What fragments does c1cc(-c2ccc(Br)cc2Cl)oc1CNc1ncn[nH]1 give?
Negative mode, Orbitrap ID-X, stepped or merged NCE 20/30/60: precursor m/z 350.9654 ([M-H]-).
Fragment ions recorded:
41.0027:37 65.0138:20 78.9181:140[Br-] 82.0277:189[C2H2N4-] 83.0354:67[C2H3N4-] 93.0198:86 109.0510:29 119.0353:34 133.0509:21[C6H5N4-] 161.0455:999[C7H5N4O-] 188.9097:46[C6H3BrCl-] 230.9200:29 314.9866:48[C13H8BrN4O-] 350.9631:96[C13H9BrClN4O-]
